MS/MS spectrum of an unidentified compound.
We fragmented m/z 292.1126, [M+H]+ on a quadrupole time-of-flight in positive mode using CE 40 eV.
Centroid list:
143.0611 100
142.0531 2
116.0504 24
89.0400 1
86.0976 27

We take [M+H]+, so the intact neutral weighs 292.1126 - 1.0073 = 291.1053 Da.
Taking C14H17N3O2S from the 39 candidates at 10 ppm (+4.0 ppm error, RDBE 8).
Annotated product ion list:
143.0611 C9H7N2+, loss of C5H11NO2S
86.0976 C5H12N+, loss of C9H6N2O2S
Structural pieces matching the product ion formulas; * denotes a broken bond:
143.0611 *Nc1cccc2cccnc12
86.0976 *N1CCCCC1
The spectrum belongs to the C14H17N3O2S compound O=S(=O)(Nc1cccc2cccnc12)N1CCCCC1.
